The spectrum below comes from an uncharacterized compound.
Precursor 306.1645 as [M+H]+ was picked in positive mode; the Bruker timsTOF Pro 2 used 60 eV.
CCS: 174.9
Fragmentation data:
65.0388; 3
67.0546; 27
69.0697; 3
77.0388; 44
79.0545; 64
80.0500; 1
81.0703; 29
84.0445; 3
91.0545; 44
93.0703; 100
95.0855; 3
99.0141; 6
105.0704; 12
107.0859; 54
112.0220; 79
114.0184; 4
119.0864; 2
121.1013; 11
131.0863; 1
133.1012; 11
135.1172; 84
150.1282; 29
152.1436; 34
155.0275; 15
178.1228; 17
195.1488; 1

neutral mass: 305.1562
precursor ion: C16H24N3OS+
fragments: 135.1172 C10H15+; 112.0220 C5H6NS+; 107.0859 C8H11+; 93.0703 C7H9+; 79.0545 C6H7+
formula: C16H23N3OS
groups: urea; thiazole
smiles: c1(CCNC(=O)N2CC3CC4CC(C3)CC2C4)nccs1
